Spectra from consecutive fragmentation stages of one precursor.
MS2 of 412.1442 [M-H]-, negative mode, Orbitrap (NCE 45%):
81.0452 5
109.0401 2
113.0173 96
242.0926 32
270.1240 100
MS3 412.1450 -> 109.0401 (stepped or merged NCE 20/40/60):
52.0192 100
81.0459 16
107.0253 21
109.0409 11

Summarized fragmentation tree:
C20H22N5O3S- -(C15H17N3O2S)-> C5H5N2O-
Based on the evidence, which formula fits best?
C20H23N5O3S
Translate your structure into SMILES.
Cc1csc(NC(=O)CN2CCC3(CC2)NC(=O)N(Cc2ccccc2)C3=O)n1
